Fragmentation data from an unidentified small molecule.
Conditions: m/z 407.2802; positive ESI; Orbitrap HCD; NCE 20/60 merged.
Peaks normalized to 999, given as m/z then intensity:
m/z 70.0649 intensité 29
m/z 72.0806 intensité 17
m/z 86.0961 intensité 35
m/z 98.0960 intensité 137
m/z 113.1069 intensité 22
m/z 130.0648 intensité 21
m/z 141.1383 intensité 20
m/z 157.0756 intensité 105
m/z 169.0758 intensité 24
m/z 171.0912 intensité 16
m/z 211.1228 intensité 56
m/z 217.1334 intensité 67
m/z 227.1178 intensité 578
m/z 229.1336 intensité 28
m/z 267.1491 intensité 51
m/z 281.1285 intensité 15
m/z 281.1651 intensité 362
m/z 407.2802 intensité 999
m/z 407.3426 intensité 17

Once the [M+H]+ adduct is accounted for, M = 407.2802 - 1.0073 = 406.2729 Da.
17 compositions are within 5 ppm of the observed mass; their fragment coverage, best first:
C25H34N4O -0.8 ppm, 99%
C17H36ClFN8 -1.5 ppm, 85%
C15H32F2N10O +0.2 ppm, 50%
C17H38N6O3S +0.8 ppm, 39%
best_formula=C25H34N4O ppm_error=-0.8 rdbe=11
What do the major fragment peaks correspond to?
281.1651 C18H21N2O+, loss of C7H14N2
267.1491 C17H19N2O+, loss of C8H16N2
227.1178 C14H15N2O+, loss of C11H20N2
217.1334 C13H17N2O+, loss of C12H18N2
211.1228 C14H15N2+, loss of C11H20N2O
157.0756 C10H9N2+, loss of C15H26N2O
98.0960 C6H12N+, loss of C19H23N3O
86.0961 C5H12N+, loss of C20H23N3O
Bond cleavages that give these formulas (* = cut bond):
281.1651 *CC#CCOC1CCN(c2ccnc3ccccc23)CC1
267.1491 *C#CCOC1CCN(c2ccnc3ccccc23)CC1
227.1178 *OC1CCN(c2ccnc3ccccc23)CC1
211.1228 *C1CCN(c2ccnc3ccccc23)CC1
The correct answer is 4-[4-({4-[4-(propan-2-yl)piperazin-1-yl]but-2-yn-1-yl}oxy)piperidin-1-yl]quinoline, C25H34N4O, SMILES CC(C)N1CCN(CC#CCOC2CCN(c3ccnc4ccccc34)CC2)CC1.
